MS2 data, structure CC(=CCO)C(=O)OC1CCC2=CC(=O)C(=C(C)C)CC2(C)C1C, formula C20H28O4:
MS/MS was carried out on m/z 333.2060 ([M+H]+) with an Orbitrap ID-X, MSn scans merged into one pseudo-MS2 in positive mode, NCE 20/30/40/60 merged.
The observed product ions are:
# over 30%
95.0855	147.0804	161.0961	217.1590
# 5 to 30%
91.0542	105.0699	119.0856	175.1118
